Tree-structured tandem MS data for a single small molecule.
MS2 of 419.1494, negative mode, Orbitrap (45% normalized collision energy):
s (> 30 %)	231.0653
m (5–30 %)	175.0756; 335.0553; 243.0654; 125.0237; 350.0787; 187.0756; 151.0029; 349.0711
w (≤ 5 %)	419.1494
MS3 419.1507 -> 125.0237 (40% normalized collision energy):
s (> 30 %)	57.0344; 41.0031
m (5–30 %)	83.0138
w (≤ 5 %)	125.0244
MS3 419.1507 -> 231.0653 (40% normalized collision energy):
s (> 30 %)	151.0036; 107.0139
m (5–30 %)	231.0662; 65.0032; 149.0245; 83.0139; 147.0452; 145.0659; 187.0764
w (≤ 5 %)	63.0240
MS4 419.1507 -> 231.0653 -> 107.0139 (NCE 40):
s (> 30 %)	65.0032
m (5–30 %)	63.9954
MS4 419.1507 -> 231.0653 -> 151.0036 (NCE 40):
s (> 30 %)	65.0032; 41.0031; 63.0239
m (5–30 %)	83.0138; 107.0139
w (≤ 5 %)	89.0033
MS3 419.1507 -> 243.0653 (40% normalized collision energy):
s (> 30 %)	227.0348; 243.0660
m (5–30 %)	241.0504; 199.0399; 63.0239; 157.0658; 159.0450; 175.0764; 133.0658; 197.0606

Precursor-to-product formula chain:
C25H23O6- -(C12H12O2)-> C13H11O4- -(C7H8O2)-> C6H3O2-
C25H23O6- -(C11H12O2)-> C14H11O4-
1. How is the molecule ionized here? [M-H]-
2. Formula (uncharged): C25H24O6
3. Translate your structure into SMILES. CC(C)=CCc1c(-c2ccc(O)c3c2OC(C)(C)C=C3)oc2cc(O)cc(O)c2c1=O
4. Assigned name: Kuwanon A
